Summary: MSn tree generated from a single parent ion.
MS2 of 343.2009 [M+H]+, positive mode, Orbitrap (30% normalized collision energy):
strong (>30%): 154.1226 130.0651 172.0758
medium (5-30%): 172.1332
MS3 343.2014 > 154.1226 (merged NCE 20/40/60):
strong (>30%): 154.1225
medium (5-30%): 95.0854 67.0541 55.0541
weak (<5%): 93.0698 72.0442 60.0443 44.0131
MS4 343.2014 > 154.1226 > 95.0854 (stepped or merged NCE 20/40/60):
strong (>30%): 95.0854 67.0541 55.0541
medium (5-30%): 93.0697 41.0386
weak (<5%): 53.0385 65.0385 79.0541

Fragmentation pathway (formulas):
C20H27N2O3+ -(C11H11NO2)-> C9H16NO+ -(C2H5NO)-> C7H11+
{"formula": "C20H26N2O3", "smiles": "O=C(O)CC1(CNC(=O)CCc2c[nH]c3ccccc23)CCCCC1", "name": "[1-({[3-(1H-indol-3-yl)propanoyl]amino}methyl)cyclohexyl]acetic acid"}
